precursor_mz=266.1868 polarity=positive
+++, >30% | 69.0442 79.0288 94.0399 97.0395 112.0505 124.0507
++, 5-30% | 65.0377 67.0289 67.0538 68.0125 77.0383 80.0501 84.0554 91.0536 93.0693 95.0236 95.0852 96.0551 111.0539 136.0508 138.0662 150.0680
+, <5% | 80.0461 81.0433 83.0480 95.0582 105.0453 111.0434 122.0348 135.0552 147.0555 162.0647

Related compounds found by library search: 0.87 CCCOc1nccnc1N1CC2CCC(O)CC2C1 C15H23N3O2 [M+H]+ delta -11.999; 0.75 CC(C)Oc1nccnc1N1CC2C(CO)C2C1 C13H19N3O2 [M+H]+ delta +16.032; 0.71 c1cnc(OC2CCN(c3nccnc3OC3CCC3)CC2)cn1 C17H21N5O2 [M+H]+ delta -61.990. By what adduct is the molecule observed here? [M+H]+. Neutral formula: C14H23N3O2. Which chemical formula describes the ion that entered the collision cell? C14H24N3O2+. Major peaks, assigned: 124.0507 C5H6N3O+, 97.0395 C4H5N2O+, 96.0551 C4H6N3+, 94.0399 C4H4N3+, 79.0288 C4H3N2+, 69.0442 C3H5N2+, 67.0538 C5H7+, 67.0289 C3H3N2+. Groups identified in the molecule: alcohol. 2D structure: C(C)(C)Oc1nccnc1N1CCCC(CO)CC1. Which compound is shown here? {1-[3-(propan-2-yloxy)pyrazin-2-yl]azepan-4-yl}methanol. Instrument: Bruker timsTOF Pro 2. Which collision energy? 60 eV. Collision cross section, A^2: 161.4.
